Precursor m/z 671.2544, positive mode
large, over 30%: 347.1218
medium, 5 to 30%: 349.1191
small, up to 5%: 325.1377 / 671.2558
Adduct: [2M+Na]+
Formula: C13H22F2N2O3S
Precursor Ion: C26H44F4N4NaO6S2+
Instrument: Bruker timsTOF Pro 2
Collision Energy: 20 eV
Ccs: 239.0
